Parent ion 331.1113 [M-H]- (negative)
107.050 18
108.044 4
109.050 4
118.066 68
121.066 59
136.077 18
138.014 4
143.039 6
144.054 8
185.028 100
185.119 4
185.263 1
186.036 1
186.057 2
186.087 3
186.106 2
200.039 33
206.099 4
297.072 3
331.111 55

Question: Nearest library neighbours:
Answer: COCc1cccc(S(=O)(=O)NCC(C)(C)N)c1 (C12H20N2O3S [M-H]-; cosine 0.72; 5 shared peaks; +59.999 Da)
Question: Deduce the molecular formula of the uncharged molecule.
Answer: C17H20N2O3S
Question: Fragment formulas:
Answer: 185.028 C8H9O3S-, 121.066 C8H9O-, 118.066 C8H8N-
Question: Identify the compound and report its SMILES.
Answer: COCc1cccc(S(=O)(=O)NCC2(c3ccccn3)CC2)c1
Question: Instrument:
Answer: Bruker timsTOF Pro 2
Question: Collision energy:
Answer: 40 eV
Question: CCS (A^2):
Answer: 181.6
